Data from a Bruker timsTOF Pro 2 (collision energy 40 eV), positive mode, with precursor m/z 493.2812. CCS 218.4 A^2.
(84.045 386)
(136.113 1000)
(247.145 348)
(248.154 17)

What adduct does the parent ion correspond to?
[2M+H]+
Best-fit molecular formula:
C14H18N2O2
Major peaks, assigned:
247.145 C14H19N2O2+; 136.113 C9H14N+; 84.045 C4H6NO+
SMILES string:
CC(C)c1cccc(NC(=O)C2CCC(=O)N2)c1
